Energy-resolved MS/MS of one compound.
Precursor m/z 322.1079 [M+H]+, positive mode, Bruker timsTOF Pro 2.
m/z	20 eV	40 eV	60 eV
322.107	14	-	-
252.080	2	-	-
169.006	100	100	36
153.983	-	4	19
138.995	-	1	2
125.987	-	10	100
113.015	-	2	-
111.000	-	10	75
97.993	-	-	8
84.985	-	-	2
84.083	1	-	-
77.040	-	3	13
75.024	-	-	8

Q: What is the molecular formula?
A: C14H16ClN5O2
Q: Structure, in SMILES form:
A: COc1ccc(Cl)cc1C(=O)N1CCCC(c2nnn[nH]2)C1
